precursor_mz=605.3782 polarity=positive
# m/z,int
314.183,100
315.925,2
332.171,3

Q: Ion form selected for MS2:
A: [2M+Na]+
Q: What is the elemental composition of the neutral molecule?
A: C16H25N3O2
Q: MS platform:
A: Bruker timsTOF Pro 2
Q: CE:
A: 20 eV
Q: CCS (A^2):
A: 237.1
